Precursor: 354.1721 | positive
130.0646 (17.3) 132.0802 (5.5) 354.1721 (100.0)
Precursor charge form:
[M+H]+
Possible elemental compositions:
C19H20FN5O (-1.0 ppm), C21H24ClN3 (-3.0 ppm), C10H23N7O7 (-3.0 ppm), C14H29ClN3O3P (+3.7 ppm), C14H23N7O2S (+4.0 ppm); 21 CHNOPSFCl formulas within 5 ppm
Empirical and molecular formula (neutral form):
C19H20FN5O
Please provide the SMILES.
Cc1ncnc(N2CCN(C(=O)Cn3ccc4ccccc43)CC2)c1F
Instrument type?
Orbitrap ID-X
CE:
NCE 20
